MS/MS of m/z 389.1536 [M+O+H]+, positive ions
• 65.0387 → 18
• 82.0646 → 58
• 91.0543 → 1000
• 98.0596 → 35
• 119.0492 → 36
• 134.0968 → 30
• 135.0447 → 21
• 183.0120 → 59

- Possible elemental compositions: C20H24N2O3S (+1.7 ppm), C16H30ClFO4S (-6.3 ppm), C13H24F3N4O3P (-6.5 ppm), C15H28ClF2N2O2P (-8.3 ppm); 96 CHNOPSFCl formulas within 10 ppm
- What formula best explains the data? C20H24N2O3S
- Exercise: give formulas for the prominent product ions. 183.0120 C8H7O3S+; 134.0968 C9H12N+; 119.0492 C8H7O+; 91.0543 C7H7+; 82.0646 C5H8N+
- SMILES: CC1CC(NS(=O)(=O)c2ccc3c(c2)CCO3)CN1Cc1ccccc1
- What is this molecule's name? N-(1-benzyl-5-methylpyrrolidin-3-yl)-2,3-dihydro-1-benzofuran-5-sulfonamide
- Instrument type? Bruker timsTOF Pro 2
- CE: 40 eV
- CCS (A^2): 193.0
